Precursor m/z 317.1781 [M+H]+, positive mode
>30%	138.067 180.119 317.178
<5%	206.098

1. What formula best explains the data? C17H21FN4O
2. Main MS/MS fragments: 180.119 C11H15FN+, 138.067 C6H8N3O+
3. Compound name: N-(1,3-dimethyl-1H-pyrazol-5-yl)-2-[(4-fluorophenyl)methyl]pyrrolidine-1-carboxamide
4. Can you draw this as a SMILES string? Cc1cc(NC(=O)N2CCCC2Cc2ccc(F)cc2)n(C)n1
5. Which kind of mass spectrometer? Bruker timsTOF Pro 2
6. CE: 20 eV
7. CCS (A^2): 171.7
